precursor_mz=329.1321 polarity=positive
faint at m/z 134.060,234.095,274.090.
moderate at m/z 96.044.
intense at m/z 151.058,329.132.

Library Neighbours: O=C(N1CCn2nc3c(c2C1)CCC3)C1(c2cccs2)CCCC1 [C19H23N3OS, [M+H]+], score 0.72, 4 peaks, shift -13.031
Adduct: [M+H]+
Neutral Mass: 328.1245
Candidate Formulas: C18H20N2O2S (+0.8 ppm), C26H16 (-1.1 ppm), C16H25O3PS (-4.2 ppm); 30 CHNOPSFCl formulas within 5 ppm
Formula: C18H20N2O2S
Precursor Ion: C18H21N2O2S+
Groups: amide; pyridine; thiophene
Smiles: O=C(N1CC(Oc2cccnc2)C1)C1(c2cccs2)CCCC1
Instrument: Orbitrap ID-X
Collision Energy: 20% (normalized)
